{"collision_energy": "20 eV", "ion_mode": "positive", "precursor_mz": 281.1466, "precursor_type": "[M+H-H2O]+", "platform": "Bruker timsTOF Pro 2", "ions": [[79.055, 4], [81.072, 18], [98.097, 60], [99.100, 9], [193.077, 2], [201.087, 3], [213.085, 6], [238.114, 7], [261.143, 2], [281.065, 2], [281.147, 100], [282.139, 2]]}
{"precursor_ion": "C15H19F2N2O+", "formula": "C15H20F2N2O2", "rdbe": "6", "groups": "alcohol; urea; benzene ring", "smiles": "O=C(NCc1ccc(C(F)F)cc1)NCC1CCC(O)C1", "name": "1-{[4-(difluoromethyl)phenyl]methyl}-3-[(3-hydroxycyclopentyl)methyl]urea"}
